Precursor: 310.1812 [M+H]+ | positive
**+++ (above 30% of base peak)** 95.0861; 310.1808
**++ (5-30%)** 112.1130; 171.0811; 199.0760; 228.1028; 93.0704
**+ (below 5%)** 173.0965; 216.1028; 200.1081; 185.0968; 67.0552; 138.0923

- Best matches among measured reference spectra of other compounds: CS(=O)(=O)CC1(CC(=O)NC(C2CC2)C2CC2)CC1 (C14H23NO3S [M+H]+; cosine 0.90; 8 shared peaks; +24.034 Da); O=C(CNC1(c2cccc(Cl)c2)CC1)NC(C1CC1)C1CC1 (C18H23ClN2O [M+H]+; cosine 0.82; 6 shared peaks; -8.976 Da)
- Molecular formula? C20H23NO2
- Annotated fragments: 228.1028 C14H14NO2+, 199.0760 C13H11O2+, 171.0811 C12H11O+, 112.1130 C7H14N+, 95.0861 C7H11+
- What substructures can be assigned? amide; benzene ring; furan
- Structural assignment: O=C(Cc1coc2cc3c(cc12)CCC3)NC(C1CC1)C1CC1
- MS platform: Bruker timsTOF Pro 2
- Which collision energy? 20 eV
- CCS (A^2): 175.7
